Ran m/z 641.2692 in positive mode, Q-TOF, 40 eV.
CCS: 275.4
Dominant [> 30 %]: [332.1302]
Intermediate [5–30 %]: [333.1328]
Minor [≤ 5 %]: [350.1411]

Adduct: [2M+Na]+
Neutral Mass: 309.1399
Formula: C16H23NO3S
